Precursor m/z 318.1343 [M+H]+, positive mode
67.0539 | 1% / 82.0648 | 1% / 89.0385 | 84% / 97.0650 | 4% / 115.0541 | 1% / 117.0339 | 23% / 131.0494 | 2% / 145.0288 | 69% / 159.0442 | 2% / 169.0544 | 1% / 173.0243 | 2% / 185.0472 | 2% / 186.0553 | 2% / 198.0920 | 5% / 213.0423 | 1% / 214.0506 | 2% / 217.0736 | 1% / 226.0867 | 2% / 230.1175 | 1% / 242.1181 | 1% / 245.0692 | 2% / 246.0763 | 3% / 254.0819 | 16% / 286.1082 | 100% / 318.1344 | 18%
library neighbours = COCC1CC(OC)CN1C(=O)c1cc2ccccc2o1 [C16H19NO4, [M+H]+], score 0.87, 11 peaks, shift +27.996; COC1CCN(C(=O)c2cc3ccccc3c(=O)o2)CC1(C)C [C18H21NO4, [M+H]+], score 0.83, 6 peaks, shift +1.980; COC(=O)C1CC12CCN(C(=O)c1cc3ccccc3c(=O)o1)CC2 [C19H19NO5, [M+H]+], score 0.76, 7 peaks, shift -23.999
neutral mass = 317.1263
formula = C17H19NO5
neutral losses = CH4O (methanol) to 286.1082
rdbe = 9
smiles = COCC1CC(OC)CN1C(=O)c1cc2ccccc2c(=O)o1
name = 3-[(2S,4S)-4-methoxy-2-(methoxymethyl)pyrrolidine-1-carbonyl]-1H-isochromen-1-one
instrument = Bruker timsTOF Pro 2
collision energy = stepped 20/40/60 eV
ccs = 172.8
